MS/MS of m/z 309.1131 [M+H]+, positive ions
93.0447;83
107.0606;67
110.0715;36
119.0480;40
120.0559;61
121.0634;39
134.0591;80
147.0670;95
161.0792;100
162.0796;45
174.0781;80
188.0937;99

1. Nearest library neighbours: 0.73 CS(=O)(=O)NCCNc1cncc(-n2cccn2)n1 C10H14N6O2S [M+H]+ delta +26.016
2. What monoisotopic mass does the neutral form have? 308.1055
3. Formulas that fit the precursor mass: C12H16N6O2S (+0.9 ppm), C14H25ClOS2 (+7.4 ppm), C9H18Cl2N8 (+8.7 ppm), C8H18F2N2O8 (+8.8 ppm); 50 CHNOPSFCl formulas within 10 ppm
4. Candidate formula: C12H16N6O2S
5. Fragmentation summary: 188.0937 C9H10N5+, 174.0781 C8H8N5+, 147.0670 C7H7N4+, 120.0559 C6H6N3+
6. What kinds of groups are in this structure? sulfonamide; piperazine; pyrazole
7. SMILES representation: N1(S(C)(=O)=O)CCN(c2cncc(-n3cccn3)n2)CC1
8. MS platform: Bruker timsTOF Pro 2
9. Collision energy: 60 eV
10. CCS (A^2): 164.8
